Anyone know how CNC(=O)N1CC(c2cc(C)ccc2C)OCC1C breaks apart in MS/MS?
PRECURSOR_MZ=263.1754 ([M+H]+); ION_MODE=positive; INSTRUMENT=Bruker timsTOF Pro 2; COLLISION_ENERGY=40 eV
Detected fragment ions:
+++, >30%: [91.055; 119.086; 131.086; 133.089; 147.104; 148.113]
++, 5-30%: [105.071; 116.062; 129.070; 130.078; 146.096]
